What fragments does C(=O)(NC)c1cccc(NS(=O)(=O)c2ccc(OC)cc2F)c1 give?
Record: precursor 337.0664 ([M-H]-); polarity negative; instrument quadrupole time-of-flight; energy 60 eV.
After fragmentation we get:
Medium: [92.0501, 111.0247, 125.0291, 126.0123, 141.0347, 149.0721, 152.0511, 174.0474, 175.0560, 180.0451, 181.0525, 196.0394, 200.0507]
Strong: [110.0169, 135.0253, 161.0406]
CCS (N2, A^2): 177.2
